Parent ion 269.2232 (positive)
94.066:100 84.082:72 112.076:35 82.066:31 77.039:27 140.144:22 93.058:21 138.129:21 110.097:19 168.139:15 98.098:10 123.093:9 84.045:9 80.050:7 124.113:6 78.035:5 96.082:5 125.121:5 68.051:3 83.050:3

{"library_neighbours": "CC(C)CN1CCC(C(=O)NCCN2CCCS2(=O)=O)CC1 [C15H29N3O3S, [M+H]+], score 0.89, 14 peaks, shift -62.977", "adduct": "[M+H]+", "formula": "C15H28N2O2", "fragments": "112.076 C6H10NO+; 94.066 C6H8N+; 84.082 C5H10N+", "groups": "amide, tertiary amine, piperidine", "smiles": "CC(C)CN1CCC(C(=O)NCC2CCCO2)CC1", "instrument": "Bruker timsTOF Pro 2", "collision_energy": "60 eV", "ccs": "169.5"}
